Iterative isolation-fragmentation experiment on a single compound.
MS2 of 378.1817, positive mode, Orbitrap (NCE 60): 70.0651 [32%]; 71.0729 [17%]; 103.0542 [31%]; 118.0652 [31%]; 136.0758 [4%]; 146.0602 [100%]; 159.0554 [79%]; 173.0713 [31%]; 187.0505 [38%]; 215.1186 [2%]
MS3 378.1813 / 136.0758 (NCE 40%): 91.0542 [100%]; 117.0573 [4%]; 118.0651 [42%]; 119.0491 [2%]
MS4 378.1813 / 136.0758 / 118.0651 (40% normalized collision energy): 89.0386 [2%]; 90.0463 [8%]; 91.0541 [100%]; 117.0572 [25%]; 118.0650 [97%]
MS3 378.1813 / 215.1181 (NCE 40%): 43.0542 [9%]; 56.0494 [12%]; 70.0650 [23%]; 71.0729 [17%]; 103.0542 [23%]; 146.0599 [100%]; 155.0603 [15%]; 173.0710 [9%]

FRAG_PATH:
C22H24N3O3+, minus C14H14N2O2 gives C8H10NO+, minus H2O gives C8H8N+
C22H24N3O3+, minus C9H9NO2 gives C13H15N2O+
ADDUCT: [M+H]+
FORMULA: C22H23N3O3
SMILES: CC(C)Cn1nc(CC(=O)NCC(=O)c2ccccc2)c2ccccc2c1=O
NAME: EiM08-38448
